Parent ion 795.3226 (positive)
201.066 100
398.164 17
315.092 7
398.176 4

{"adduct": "[2M+H]+", "neutral_mass": "397.1572", "formula": "C20H23N5O2S", "precursor_ion": "C40H47N10O4S2+", "fragments": "398.164 C20H24N5O2S+; 201.066 C11H9N2O2+", "smiles": "Cc1csc(NC2CCN(C(=O)c3ccc4c(c3)[nH]c(=O)n4C3CC3)CC2)n1", "instrument": "Bruker timsTOF Pro 2", "collision_energy": "60 eV", "ccs": "287.6"}
